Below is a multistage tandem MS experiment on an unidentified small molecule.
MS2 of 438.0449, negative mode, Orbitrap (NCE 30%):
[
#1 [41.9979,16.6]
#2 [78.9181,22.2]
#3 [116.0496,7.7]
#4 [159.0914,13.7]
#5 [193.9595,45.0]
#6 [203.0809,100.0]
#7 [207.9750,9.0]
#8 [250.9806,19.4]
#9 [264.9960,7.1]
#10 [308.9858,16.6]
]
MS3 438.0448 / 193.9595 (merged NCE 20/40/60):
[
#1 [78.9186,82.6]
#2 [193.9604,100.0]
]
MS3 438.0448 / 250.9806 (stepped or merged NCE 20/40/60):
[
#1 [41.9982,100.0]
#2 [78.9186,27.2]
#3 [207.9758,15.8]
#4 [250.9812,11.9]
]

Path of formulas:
C21H17BrN3O3-, minus C11H9NO2 gives C10H8BrN2O-
{"adduct": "[M-H]-", "formula": "C21H18BrN3O3", "smiles": "O=C(Cn1ccc2c(Br)cccc21)NC(Cc1c[nH]c2ccccc12)C(=O)O"}
